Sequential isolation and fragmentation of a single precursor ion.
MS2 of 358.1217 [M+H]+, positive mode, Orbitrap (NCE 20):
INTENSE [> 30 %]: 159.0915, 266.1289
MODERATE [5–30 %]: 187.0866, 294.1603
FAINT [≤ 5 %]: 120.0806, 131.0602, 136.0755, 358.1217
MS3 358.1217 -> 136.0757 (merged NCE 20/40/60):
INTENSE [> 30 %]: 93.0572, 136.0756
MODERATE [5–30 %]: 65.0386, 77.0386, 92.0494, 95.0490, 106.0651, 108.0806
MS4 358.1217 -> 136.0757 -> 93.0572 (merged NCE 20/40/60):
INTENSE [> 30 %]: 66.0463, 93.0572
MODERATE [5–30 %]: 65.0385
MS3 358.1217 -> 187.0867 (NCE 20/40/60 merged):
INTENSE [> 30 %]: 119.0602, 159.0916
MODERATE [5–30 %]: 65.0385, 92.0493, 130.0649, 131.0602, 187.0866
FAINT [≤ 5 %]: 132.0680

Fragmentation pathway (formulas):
C18H20N3O3S+ -(C10H10N2O2S)-> C8H10NO+ -(C2H3O)-> C6H7N+
C18H20N3O3S+ -(C7H9NO2S)-> C11H11N2O+
What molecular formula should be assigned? C18H19N3O3S. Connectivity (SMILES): CN(C(=O)CN1c2ccccc2N(C2CC2)S1(=O)=O)c1ccccc1.
